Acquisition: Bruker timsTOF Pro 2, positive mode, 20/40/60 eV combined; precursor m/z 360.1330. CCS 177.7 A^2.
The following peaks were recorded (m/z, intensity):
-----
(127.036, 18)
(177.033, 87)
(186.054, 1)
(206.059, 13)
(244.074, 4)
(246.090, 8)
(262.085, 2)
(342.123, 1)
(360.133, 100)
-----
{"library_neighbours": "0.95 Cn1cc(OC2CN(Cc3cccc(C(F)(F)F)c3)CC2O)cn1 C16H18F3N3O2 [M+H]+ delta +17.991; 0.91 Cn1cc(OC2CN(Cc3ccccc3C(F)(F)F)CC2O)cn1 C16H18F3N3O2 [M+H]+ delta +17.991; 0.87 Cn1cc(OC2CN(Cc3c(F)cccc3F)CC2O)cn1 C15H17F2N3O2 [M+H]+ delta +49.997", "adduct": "[M+H]+", "formula": "C16H17F4N3O2", "groups": "alcohol; tertiary amine; benzene ring; pyrrolidine; pyrazole; trifluoromethyl; aryl fluoride", "smiles": "Cn1cc(OC2CN(Cc3ccc(F)cc3C(F)(F)F)CC2O)cn1", "name": "(3R,4R)-1-{[4-fluoro-2-(trifluoromethyl)phenyl]methyl}-4-[(1-methyl-1H-pyrazol-4-yl)oxy]pyrrolidin-3-ol"}
